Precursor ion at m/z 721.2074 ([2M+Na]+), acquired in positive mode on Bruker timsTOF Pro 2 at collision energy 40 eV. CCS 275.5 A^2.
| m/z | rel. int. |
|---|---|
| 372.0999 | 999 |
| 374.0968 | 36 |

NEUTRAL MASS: 349.1096
FORMULA: C16H19N3O4S
RDBE: 9
